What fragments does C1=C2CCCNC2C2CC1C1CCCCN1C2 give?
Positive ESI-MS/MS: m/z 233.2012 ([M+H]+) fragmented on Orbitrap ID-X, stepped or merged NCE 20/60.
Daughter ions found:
<pre>
70.0648   0.062 C4H8N+
84.0804   0.034 C5H10N+
91.0539   0.040 C7H7+
96.0805   0.023 C6H10N+
98.0961   0.712 C6H12N+
105.0696   0.034 C8H9+
122.0962   0.026 C8H12N+
216.1749   0.024 C15H22N+
233.2014   1.000 C15H25N2+
</pre>
